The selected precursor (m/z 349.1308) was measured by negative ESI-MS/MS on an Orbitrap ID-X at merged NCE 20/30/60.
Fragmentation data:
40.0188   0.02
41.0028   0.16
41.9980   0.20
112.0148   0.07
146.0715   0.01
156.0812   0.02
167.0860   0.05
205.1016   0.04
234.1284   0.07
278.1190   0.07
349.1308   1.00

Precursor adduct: [M-H]-. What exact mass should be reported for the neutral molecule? 350.1379. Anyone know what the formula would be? C19H18N4O3. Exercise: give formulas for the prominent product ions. 112.0148 C3H2N3O2-; 41.9980 CNO-; 41.0028 C2HO-. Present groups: amide, benzene ring. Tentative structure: O=C(NCCC(c1ccccc1)c1ccccc1)c1n[nH]c(=O)[nH]c1=O.
